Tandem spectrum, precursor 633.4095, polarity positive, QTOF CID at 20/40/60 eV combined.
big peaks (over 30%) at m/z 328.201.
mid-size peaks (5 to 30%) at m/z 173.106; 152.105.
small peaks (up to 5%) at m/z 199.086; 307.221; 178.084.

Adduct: [2M+Na]+
Formula: C17H27N3O2
Smiles: CC(C)C(NC(=O)NC1CCCCC1CO)c1ccccn1
